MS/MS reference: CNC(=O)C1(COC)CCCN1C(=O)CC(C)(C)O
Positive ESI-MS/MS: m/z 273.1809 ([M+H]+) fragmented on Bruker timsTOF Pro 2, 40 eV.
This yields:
+++ (over 30%): 114.0919 [C6H12NO+]
++ (5 to 30%): 82.0653 [C5H8N+], 83.0489 [C5H7O+]
+ (up to 5%): 84.0807 [C5H10N+], 100.0760 [C5H10NO+], 110.0602 [C6H8NO+]
CCS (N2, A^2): 158.4
